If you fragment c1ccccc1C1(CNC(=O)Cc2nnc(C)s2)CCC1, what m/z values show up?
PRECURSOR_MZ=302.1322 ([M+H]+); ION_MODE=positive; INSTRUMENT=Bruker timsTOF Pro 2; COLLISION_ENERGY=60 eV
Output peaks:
#1 65.039(3)
#2 91.055(100)
#3 113.017(7)
#4 115.033(3)
#5 115.055(10)
#6 117.070(5)
#7 141.012(8)
